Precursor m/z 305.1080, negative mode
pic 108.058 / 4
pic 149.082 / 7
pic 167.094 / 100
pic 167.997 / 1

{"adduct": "[M-H]-", "formula": "C14H18N4O2S", "name": "1-[2-(3-methyl-1H-1,2,4-triazol-5-yl)morpholin-4-yl]-3-(thiophen-3-yl)propan-1-one", "smiles": "Cc1n[nH]c(C2CN(C(=O)CCc3ccsc3)CCO2)n1", "instrument": "Bruker timsTOF Pro 2", "collision_energy": "20/40/60 eV combined", "ccs": "182.8"}
